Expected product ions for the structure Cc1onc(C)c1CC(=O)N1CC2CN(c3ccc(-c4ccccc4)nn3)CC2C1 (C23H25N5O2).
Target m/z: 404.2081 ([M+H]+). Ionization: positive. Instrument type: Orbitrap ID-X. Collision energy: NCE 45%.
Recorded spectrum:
**LOW [0-5%]** 97.0283 159.0914 [C10H11N2+] 172.0869 [C10H10N3+] 184.0866 [C11H10N3+] 198.1025 [C12H12N3+] 200.1181 [C12H14N3+] 224.1182 [C14H14N3+] 265.1446 [C16H17N4+] 293.1399 [C17H17N4O+] 363.1809
**MID [5-30%]** 110.0598 [C6H8NO+] 138.0547 [C7H8NO2+] 157.0758 [C10H9N2+] 222.1026 [C14H12N3+]
**HIGH [30-100%]** 267.1603 [C16H19N4+] 404.2076 [C23H26N5O2+]
